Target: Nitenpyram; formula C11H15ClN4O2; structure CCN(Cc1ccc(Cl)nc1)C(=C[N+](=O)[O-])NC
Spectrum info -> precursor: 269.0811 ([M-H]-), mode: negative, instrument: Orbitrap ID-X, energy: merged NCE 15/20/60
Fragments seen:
45.993   1000
101.035   88
206.048   66
222.080   105
251.069   34
269.080   463
